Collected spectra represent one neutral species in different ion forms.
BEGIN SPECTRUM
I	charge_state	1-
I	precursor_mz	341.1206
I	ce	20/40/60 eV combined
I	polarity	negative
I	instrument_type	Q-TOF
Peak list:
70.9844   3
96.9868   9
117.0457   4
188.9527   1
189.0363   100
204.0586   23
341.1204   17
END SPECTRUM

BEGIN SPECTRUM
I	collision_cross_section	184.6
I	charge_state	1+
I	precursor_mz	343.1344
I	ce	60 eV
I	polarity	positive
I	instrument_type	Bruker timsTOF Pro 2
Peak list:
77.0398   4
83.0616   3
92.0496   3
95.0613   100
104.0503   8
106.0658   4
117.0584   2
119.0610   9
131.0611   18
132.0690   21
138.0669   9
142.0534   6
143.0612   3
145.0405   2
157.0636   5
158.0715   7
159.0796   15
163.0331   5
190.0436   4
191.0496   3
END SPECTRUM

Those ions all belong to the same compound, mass 342.1279 from 341.1206 as [M-H]-, 342.1271 from 343.1344 as [M+H]+.
What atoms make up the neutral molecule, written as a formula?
C16H18N6OS
What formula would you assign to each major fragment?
from the [M+H]+ precursor, 158.0715 C9H8N3+; 142.0534 C9H6N2+; 138.0669 C6H8N3O+; 95.0613 C5H7N2+; 77.0398 C6H5+
Translate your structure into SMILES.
CSc1cnn(-c2ccccc2)c1NC(=O)NCc1ccnn1C
